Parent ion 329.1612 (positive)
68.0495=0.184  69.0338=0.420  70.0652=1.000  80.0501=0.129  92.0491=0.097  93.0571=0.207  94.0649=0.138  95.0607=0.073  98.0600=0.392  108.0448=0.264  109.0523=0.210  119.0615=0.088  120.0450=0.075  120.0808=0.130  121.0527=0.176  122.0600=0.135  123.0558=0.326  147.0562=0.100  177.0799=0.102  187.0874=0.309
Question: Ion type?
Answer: [M+H]+
Question: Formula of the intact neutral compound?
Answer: C17H20N4O3
Question: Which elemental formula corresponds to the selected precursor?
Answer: C17H21N4O3+
Question: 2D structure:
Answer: O=C(Nc1ccc(OCc2noc(C3CC3)n2)cc1)C1CCNC1
Question: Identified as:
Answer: N-{4-[(5-cyclopropyl-1,2,4-oxadiazol-3-yl)methoxy]phenyl}pyrrolidine-3-carboxamide
Question: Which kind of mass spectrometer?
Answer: Bruker timsTOF Pro 2
Question: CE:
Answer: 60 eV
Question: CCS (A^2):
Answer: 191.9
